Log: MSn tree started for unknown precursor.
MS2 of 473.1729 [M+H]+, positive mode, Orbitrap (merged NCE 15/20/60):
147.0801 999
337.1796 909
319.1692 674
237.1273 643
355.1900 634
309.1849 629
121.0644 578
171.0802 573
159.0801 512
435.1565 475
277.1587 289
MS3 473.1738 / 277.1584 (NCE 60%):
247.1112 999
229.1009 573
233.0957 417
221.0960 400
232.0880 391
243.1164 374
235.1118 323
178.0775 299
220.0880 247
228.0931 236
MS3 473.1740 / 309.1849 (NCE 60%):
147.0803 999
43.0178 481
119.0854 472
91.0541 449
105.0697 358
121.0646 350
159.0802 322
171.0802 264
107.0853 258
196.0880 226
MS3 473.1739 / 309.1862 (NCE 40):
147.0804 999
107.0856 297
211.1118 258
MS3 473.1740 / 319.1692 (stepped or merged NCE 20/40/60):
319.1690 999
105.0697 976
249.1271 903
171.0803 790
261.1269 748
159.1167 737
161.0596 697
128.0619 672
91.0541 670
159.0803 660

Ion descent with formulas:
C22H31FO8P+, minus C2H10FO7P gives C20H21O+
C22H31FO8P+, minus CH6FO6P gives C21H25O2+
C22H31FO8P+, minus C4H5O5P gives C18H26FO3+
C22H31FO8P+, minus FH8O6P gives C22H23O2+
- Suggest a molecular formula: C22H30FO8P
- Structure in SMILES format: CC1CC2C3CCC4=CC(=O)C=CC4(C)C3(F)C(O)CC2(C)C1(O)C(=O)COP(=O)(O)O
